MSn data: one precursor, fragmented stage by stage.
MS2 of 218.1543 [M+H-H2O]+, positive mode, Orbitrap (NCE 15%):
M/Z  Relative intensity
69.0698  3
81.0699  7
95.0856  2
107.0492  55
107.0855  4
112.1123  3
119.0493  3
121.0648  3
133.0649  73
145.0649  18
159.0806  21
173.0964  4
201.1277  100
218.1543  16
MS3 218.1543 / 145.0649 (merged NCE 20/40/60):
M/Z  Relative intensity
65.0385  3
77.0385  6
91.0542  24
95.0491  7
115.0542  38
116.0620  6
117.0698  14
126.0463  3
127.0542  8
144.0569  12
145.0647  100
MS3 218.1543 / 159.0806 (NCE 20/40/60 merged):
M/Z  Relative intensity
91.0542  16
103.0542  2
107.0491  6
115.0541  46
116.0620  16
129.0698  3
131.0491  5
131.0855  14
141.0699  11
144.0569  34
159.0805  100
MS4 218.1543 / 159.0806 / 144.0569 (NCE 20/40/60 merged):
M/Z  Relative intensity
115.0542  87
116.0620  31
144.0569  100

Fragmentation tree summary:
C14H20NO+, minus C4H11N gives C10H9O+
C14H20NO+, minus C3H9N gives C11H11O+, minus CH3 gives C10H8O+
FORMULA	C14H21NO2
SMILES	NCC(c1ccc(O)cc1)C1(O)CCCCC1
